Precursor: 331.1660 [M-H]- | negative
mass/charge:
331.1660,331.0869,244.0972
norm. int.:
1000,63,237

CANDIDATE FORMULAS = C18H24N2O4 (-1.0 ppm), C9H26FN6O4P (-1.3 ppm), C18H30ClFS (-2.4 ppm), C13H24F4N2O3 (+2.9 ppm), C11H21F5N6 (-4.5 ppm); 20 CHNOPSFCl formulas within 5 ppm
FORMULA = C18H24N2O4
SMILES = O=C(Cc1cccc(O)c1)N1CCC(C(=O)N2CCOCC2)CC1
INSTRUMENT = Orbitrap ID-X
COLLISION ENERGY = NCE 20%
